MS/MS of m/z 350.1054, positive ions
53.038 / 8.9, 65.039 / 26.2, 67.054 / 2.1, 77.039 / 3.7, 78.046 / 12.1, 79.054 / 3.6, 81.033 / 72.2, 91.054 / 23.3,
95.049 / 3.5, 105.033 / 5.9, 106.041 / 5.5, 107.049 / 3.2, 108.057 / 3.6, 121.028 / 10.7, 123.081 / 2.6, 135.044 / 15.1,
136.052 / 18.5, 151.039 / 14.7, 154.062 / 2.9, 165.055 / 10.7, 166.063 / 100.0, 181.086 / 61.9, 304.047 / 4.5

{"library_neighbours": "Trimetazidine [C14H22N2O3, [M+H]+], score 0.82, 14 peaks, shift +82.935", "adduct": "[M+H]+", "candidate_formulas": "C17H19NO5S (-0.8 ppm), C11H18F3NO8 (-0.9 ppm), C10H14ClF2N9O (+1.0 ppm), C12H18Cl2FN7 (-1.0 ppm); 44 CHNOPSFCl formulas within 5 ppm", "formula": "C17H19NO5S", "fragments": "181.086 C10H13O3+; 166.063 C9H10O3+; 81.033 C5H5O+", "groups": "lactam; methoxy; thioether; benzene ring; furan", "smiles": "COc1cc(C2SCC(=O)N2Cc2ccco2)cc(OC)c1OC", "name": "3-(2-furylmethyl)-2-(3,4,5-trimethoxyphenyl)thiazolidin-4-one", "instrument": "Orbitrap ID-X, MSn scans merged into one pseudo-MS2", "collision_energy": "NCE 15/20/40/60 merged"}
